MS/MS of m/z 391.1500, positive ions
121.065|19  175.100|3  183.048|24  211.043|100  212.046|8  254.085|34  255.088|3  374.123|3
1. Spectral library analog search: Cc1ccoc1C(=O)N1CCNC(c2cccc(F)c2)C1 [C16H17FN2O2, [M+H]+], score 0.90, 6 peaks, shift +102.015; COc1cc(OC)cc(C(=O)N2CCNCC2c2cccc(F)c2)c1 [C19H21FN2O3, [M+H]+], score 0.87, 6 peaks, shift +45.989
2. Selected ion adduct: [M+H]+
3. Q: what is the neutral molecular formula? C20H23FN2O3S
4. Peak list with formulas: 374.123 C20H21FNO3S+; 254.085 C12H16NO3S+; 211.043 C10H11O3S+; 175.100 C11H13NO+
5. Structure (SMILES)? Cc1cc(S(C)(=O)=O)cc(C(=O)N2CCNCC2c2cccc(F)c2)c1C
6. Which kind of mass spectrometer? Bruker timsTOF Pro 2
7. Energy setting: 40 eV
